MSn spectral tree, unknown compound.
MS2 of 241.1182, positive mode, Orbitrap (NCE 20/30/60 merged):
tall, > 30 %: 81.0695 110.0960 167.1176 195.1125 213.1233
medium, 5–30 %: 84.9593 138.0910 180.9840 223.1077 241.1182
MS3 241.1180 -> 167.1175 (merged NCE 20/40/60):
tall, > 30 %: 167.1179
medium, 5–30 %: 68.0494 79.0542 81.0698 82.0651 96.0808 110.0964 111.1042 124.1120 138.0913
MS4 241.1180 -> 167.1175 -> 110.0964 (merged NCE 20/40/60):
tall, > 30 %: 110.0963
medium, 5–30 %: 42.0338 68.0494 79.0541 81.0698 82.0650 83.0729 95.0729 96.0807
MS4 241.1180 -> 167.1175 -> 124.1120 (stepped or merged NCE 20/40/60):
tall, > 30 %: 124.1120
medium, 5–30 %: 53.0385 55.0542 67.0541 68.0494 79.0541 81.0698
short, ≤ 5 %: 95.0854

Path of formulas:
C11H17N2O4+ -(C2H2O3)-> C9H15N2O+ -(C2H3NO)-> C7H12N+
C11H17N2O4+ -(C2H2O3)-> C9H15N2O+ -(CHNO)-> C8H14N+
How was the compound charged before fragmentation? [M+H]+. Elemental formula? C11H16N2O4. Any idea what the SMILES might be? CN1C(=O)N(CC(=O)O)C(=O)C12CCCCC2.
